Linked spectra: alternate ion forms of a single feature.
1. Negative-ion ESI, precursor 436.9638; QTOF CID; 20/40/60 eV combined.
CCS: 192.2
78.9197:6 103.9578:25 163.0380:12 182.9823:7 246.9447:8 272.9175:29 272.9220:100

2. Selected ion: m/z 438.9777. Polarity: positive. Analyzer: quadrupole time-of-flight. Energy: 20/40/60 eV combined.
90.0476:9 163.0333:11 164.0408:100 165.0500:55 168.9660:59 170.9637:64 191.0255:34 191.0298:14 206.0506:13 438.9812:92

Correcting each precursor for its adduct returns 437.9711 from 436.9638 as [M-H]-, 437.9704 from 438.9777 as [M+H]+.
Which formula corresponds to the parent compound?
C17H15BrN2O3S2
Identify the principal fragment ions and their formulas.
from the [M+H]+ precursor, 206.0506 C10H10N2OS+; 168.9660 C7H6Br+; 164.0408 C8H8N2S+; 163.0333 C8H7N2S+; 90.0476 C7H6+
Which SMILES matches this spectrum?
Cc1cccc2sc(NC(=O)CS(=O)(=O)Cc3cccc(Br)c3)nc12
What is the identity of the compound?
2-[(3-bromophenyl)methanesulfonyl]-N-(4-methyl-1,3-benzothiazol-2-yl)acetamide
